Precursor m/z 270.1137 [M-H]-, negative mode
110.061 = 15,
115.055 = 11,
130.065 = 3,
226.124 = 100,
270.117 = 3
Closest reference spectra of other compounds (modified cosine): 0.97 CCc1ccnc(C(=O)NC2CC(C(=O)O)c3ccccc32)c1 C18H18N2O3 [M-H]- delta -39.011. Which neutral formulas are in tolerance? C16H17NO3 (+0.5 ppm), C8H19ClFN5O2 (-0.6 ppm), C11H20F3NOS (-2.9 ppm), C10H18N5O2P (+4.3 ppm); 22 CHNOPSFCl formulas within 10 ppm. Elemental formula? C16H17NO3. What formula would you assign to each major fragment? 226.124 C15H16NO-, 130.065 C9H8N-, 115.055 C9H7-, 110.061 C6H8NO-. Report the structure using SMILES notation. O=C(NC1CC(C(=O)O)c2ccccc21)C1CC=CC1. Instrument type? Bruker timsTOF Pro 2. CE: 20 eV. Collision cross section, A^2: 165.1.
